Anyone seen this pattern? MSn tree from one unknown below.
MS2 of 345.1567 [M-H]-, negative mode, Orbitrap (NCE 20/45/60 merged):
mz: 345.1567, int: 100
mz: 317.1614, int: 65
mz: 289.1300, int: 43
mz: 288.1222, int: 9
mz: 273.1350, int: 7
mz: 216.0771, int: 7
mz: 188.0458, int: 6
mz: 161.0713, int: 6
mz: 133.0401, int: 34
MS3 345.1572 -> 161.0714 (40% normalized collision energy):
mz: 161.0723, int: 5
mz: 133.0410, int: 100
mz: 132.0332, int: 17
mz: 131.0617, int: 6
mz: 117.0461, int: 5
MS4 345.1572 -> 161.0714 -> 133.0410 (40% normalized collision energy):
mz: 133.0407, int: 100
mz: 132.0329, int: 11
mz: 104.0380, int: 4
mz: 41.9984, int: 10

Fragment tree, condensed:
C17H21N4O4- -(C8H12N2O3)-> C9H9N2O- -(C2H4)-> C7H5N2O-
{"formula": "C17H22N4O4", "smiles": "CCn1c(=O)c(=O)[nH]c2cc(C(=O)NCC3CN(C)CCO3)ccc21"}
